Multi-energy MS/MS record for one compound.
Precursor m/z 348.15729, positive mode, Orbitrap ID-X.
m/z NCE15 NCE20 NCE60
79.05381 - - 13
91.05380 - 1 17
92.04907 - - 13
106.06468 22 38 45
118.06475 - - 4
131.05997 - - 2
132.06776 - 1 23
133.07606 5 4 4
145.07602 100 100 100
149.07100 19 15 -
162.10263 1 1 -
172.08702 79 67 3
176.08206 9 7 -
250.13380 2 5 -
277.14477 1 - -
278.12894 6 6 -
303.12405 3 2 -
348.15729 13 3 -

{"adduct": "[M+H]+", "fragments": "172.08702 C10H10N3+, 145.07602 C9H9N2+, 132.06776 C8H8N2+, 106.06468 C7H8N+, 91.05380 C7H7+, 79.05381 C6H7+", "formula": "C18H17N7O", "smiles": "O=C(NCCc1nc2ccccc2[nH]1)C(c1ccccc1)n1cnnn1"}
